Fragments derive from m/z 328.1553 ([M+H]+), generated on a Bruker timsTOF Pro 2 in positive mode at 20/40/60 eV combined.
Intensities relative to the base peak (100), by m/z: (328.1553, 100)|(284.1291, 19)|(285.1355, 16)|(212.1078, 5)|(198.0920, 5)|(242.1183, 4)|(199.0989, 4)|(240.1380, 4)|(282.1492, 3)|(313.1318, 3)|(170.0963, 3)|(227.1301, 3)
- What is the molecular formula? C19H21NO4
- Please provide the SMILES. COc1cc(C)c(-c2cncc(C3OCCC3C(=O)O)c2)c(C)c1
